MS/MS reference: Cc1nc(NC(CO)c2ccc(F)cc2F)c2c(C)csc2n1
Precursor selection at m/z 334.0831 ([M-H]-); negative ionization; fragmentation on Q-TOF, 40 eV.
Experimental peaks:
BEGIN PEAKS
93.0136:734;
113.0201:999;
120.0252:141;
122.0069:135;
126.0365:38;
135.0362:33;
136.0096:42;
163.0332:134;
178.0443:38;
189.0375:47;
190.0447:171;
216.0296:187;
223.0657:72;
224.0628:54;
250.0780:465;
251.0855:502;
255.0379:116;
257.0533:34;
269.0419:397;
284.0663:276
END PEAKS
CCS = 183.2
